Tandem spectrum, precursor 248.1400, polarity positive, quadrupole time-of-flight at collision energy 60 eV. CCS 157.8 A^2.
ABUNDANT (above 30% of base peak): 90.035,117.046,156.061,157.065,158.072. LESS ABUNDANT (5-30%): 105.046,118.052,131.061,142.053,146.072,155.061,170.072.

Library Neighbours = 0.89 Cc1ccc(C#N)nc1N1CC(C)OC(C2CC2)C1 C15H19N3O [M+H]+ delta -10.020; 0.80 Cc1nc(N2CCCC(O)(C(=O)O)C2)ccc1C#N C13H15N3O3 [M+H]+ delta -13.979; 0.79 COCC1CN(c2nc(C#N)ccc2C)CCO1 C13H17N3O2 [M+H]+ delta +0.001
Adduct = [M+H]+
Formula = C13H17N3O2
Smiles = COC1CC(CO)N(c2cc(C#N)cc(C)n2)C1
